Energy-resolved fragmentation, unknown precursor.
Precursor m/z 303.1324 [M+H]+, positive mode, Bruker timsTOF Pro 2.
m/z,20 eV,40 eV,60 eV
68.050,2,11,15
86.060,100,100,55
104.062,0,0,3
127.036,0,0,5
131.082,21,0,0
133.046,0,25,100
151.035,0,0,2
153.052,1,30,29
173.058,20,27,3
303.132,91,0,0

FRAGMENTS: 173.058 C9H8F3+, 131.082 C5H11N2O2+, 86.060 C4H8NO+, 68.050 C4H6N+
FORMULA: C14H17F3N2O2
SMILES: CC(NC(=O)C1CC(O)CN1)c1cccc(C(F)(F)F)c1
